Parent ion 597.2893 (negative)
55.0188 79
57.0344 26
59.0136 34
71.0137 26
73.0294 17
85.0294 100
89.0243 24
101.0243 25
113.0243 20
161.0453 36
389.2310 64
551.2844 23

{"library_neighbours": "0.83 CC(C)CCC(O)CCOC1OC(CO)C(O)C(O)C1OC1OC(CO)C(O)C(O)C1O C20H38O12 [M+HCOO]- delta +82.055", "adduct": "[M+HCOO]-", "formula": "C29H44O10", "smiles": "CC12CCC(OC3OC(CO)C(O)C(O)C3O)CC1(O)CCC1C2CCC2(C)C(C3=CC(=O)OC3)CCC12O", "main_family": "Apocynaceae", "instrument": "Orbitrap ID-X, MSn scans merged into one pseudo-MS2", "collision_energy": "NCE 20/30/40/60 merged"}
